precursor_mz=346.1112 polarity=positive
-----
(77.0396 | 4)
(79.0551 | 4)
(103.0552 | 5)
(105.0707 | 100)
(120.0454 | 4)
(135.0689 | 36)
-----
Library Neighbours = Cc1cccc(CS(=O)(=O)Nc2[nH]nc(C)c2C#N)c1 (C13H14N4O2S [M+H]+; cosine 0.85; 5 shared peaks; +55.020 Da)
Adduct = [M+H]+
Formula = C18H19NO4S
Precursor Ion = C18H20NO4S+
Fragments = 135.0689 C8H9NO+; 105.0707 C8H9+; 103.0552 C8H7+
Name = (2S)-1-(6-methanesulfonyl-3,4-dihydro-2H-1,4-benzoxazin-4-yl)-2-phenylpropan-1-one
Smiles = CC(C(=O)N1CCOc2ccc(S(C)(=O)=O)cc21)c1ccccc1
Instrument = Bruker timsTOF Pro 2
Collision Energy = 40 eV
Ccs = 183.7
